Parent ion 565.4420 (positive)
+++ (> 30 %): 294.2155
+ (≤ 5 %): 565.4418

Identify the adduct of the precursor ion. [2M+Na]+
Assigned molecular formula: C14H29N3O2
Instrument: Bruker timsTOF Pro 2
CE: stepped 20/40/60 eV
Collision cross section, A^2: 261.8
